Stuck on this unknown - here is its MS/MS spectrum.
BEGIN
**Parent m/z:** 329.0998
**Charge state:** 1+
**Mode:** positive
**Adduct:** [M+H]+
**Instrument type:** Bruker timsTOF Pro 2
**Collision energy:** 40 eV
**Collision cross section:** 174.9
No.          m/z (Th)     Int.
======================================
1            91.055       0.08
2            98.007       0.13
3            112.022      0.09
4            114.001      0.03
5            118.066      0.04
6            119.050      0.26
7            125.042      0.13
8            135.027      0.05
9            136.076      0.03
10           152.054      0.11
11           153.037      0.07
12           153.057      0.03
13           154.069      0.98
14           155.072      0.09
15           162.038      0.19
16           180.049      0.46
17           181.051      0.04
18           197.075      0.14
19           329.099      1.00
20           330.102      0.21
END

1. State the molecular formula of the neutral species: C14H20N2O3S2
2. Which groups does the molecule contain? amide; thiazole
3. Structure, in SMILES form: O=C(NC1CCS(=O)(=O)CC1)c1scnc1C1CCCC1
